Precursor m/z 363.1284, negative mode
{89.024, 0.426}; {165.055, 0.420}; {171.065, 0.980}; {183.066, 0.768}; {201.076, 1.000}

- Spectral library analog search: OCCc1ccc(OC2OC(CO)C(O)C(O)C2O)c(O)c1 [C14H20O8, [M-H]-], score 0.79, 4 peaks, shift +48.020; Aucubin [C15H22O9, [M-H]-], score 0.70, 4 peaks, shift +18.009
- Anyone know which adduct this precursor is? [M-H]-
- Formula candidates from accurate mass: C12H21F5N4OS (+0.1 ppm), C14H27F3O3S2 (+0.8 ppm), C15H24O10 (-3.5 ppm); 50 CHNOPSFCl formulas within 5 ppm
- Give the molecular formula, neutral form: C15H24O10
- Which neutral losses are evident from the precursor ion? C6H10O5 (an anhydrohexose) to 201.076, C6H12O6 (a hexose) to 183.066
- Which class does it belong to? Organic oxygen compounds > Organooxygen compounds
- Proposed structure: OCC1OC(OC2OCCC3C(O)C4OC4(CO)C23)C(O)C(O)C1O
- Molecule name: Dihydrocatalpol
- MS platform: Orbitrap ID-X
- Which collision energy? NCE 20%
